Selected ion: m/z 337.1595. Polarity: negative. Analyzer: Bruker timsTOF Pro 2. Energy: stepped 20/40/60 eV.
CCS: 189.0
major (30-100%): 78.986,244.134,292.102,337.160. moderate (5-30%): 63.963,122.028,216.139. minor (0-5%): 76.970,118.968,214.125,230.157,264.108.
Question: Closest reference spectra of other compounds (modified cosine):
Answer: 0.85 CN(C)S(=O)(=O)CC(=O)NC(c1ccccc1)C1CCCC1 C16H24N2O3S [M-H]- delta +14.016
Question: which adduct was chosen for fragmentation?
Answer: [M-H]-
Question: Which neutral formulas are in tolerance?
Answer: C17H26N2O3S (+1.1 ppm), C17H24ClFN4 (-1.7 ppm), C13H28ClN4O2P (+8.7 ppm), C12H24F2N6OS (-9.6 ppm); 42 CHNOPSFCl formulas within 10 ppm
Question: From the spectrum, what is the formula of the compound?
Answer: C17H26N2O3S
Question: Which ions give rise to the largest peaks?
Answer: 292.102 C15H18NO3S-, 216.139 C14H18NO-, 122.028 C3H8NO2S-, 78.986 CH3O2S-, 63.963 O2S-
Question: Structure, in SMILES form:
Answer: CN(C)S(=O)(=O)CC(=O)NCC1CCC(c2ccccc2)CC1
Question: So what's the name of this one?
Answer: 2-(dimethylsulfamoyl)-N-[(4-phenylcyclohexyl)methyl]acetamide
